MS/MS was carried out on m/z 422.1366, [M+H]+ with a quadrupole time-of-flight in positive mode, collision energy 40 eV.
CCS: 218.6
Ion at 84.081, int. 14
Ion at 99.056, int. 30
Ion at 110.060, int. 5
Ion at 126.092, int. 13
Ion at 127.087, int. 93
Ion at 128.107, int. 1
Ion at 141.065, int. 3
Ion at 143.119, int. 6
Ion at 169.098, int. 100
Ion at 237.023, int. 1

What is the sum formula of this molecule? C17H22F3N3O4S
Give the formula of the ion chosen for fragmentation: C17H23F3N3O4S+
To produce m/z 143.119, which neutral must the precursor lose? C10H8F3NO3S
Identify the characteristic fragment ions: 84.081 = tetrahydropyridinium (piperidine type)
Please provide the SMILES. c1(S(C)(=O)=O)cc(CNC(=O)N2CCC(NC(C)=O)CC2)cc(C(F)(F)F)c1
